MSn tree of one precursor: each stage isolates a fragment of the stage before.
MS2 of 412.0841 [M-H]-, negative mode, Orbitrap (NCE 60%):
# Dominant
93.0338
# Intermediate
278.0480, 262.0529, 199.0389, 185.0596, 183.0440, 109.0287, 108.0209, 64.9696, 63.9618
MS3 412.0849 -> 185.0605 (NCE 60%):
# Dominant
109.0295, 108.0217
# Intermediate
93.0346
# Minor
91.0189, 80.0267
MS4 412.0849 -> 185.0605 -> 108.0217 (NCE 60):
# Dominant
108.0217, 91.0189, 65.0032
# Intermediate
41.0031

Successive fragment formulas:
C21H18NO6S- -(C9H9NO4S)-> C12H9O2- -(C6H5)-> C6H4O2-
1. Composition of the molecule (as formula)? C21H19NO6S
2. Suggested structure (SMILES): c1cc(Oc2ccccc2OC)ccc1S(=O)(=O)NCc1ccc(C(=O)O)cc1
